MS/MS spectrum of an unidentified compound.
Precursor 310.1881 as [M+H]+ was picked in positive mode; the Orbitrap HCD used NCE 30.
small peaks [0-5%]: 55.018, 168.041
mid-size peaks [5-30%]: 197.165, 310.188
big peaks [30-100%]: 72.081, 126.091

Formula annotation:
C14H23N5O3
Molecular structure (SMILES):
CC(C)(CNC(=O)CCn1cc([N+](=O)[O-])cn1)N1CCCC1
